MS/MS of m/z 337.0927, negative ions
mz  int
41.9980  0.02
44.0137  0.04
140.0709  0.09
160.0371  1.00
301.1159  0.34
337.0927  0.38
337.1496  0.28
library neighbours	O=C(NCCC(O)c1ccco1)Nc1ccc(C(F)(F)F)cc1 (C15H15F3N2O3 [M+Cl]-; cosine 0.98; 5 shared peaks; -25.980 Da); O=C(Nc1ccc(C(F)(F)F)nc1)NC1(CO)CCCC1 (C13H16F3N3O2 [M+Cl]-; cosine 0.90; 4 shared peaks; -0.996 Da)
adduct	[M+Cl]-
candidate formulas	C11H24ClFN2O2S (+0.6 ppm), C8H19FN4O7 (-1.6 ppm), C7H14F4N8O (+2.1 ppm), C11H18N4O6 (+2.2 ppm), C14H17F3N2O2 (-3.0 ppm); 18 CHNOPSFCl formulas within 5 ppm
formula	C14H17F3N2O2
fragments	301.1159 C14H16F3N2O2-; 160.0371 C7H5F3N-; 140.0709 C7H10NO2-
diagnostic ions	41.9980 = cyanate
smiles	O=C(NCCC(O)C1CC1)Nc1cccc(C(F)(F)F)c1
instrument	Orbitrap ID-X
collision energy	stepped or merged NCE 20/30/60
